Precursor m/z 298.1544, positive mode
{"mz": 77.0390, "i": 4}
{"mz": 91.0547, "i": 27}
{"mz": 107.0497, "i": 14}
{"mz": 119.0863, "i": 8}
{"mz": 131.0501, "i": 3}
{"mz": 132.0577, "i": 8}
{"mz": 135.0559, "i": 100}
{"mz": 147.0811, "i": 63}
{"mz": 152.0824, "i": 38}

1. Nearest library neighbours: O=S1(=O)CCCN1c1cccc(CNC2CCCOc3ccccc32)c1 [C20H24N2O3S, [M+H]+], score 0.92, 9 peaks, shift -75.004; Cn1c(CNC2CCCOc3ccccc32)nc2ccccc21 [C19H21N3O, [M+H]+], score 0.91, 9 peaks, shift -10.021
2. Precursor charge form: [M+H]+
3. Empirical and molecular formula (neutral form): C17H19N3O2
4. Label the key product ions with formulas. 152.0824 C7H10N3O+, 147.0811 C10H11O+, 135.0559 C7H7N2O+, 107.0497 C7H7O+, 91.0547 C7H7+
5. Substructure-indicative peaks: 91.0547 = benzyl/tropylium, 77.0390 = phenyl
6. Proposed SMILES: O=C(NC1CCCOc2ccccc21)c1cc2n(n1)CCC2
7. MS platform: Bruker timsTOF Pro 2
8. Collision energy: stepped 20/40/60 eV
9. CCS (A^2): 253.2
